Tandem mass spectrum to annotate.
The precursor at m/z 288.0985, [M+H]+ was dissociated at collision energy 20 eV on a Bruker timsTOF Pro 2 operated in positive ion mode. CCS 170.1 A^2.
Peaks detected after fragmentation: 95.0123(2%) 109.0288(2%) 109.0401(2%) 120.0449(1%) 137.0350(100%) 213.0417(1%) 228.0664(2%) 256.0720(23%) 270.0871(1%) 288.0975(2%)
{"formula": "C14H13N3O4", "smiles": "COC(=O)c1cccc(NC(=O)c2ccc(=O)n(C)n2)c1"}
